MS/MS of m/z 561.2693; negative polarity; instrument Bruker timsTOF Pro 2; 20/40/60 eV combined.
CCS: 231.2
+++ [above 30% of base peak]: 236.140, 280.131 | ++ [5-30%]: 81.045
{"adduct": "[2M-H]-", "formula": "C13H19N3O4", "smiles": "CCn1nc(C)cc1C(=O)N1CCOCC1CC(=O)O"}
